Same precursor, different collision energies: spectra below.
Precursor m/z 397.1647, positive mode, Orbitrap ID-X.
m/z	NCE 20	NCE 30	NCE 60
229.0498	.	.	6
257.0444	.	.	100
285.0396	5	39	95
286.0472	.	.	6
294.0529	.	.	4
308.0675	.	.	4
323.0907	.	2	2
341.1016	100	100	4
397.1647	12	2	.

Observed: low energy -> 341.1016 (C19H17O6+) base peak; high energy -> 257.0444 (C14H9O5+) base peak.
{"adduct": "[M+H-H2O]+", "fragments": "341.1016 C19H17O6+; 285.0396 C15H9O6+; 257.0444 C14H9O5+", "formula": "C23H26O7", "np_class": "Shikimates and Phenylpropanoids > Xanthones", "smiles": "CC(C)=CCc1c(O)cc2oc3cc(O)c(O)c(CCC(C)(C)O)c3c(=O)c2c1O", "name": "Garcinone C", "reported_from": "Garcinia mangostana, Garcinia xipshuanbannaensis"}
